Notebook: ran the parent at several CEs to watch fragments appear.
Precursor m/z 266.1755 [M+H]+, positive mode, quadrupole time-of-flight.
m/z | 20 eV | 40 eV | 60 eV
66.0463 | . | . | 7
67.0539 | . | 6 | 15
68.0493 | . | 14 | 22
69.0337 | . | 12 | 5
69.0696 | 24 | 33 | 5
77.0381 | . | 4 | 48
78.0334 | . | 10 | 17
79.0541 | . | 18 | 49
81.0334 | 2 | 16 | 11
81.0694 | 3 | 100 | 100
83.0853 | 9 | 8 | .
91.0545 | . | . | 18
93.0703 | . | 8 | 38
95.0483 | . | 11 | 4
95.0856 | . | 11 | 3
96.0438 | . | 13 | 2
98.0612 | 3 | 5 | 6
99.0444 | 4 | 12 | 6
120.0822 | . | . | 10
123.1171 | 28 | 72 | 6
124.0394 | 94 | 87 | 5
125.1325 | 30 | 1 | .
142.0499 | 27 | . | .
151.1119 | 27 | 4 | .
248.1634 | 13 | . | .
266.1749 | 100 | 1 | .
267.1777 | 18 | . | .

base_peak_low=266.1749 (C15H24NO3+); base_peak_high=81.0694 (C6H9+)
{"formula": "C15H23NO3", "smiles": "CC(C)=CC1C(C(=O)NC2CC(C(=O)O)C2)C1(C)C", "name": "(1s,3s)-3-[2,2-dimethyl-3-(2-methylprop-1-en-1-yl)cyclopropaneamido]cyclobutane-1-carboxylic acid"}
